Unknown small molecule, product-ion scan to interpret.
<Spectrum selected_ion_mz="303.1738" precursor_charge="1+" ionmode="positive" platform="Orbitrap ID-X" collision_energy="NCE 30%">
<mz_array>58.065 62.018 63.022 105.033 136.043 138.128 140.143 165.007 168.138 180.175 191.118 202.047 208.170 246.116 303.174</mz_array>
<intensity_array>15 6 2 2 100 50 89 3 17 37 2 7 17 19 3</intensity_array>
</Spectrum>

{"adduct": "[M+H]+", "formula": "C14H26N2O3S", "smiles": "CC(C)(NS(C)(=O)=O)C(=O)N1CCC2(CCCC2)CC1"}
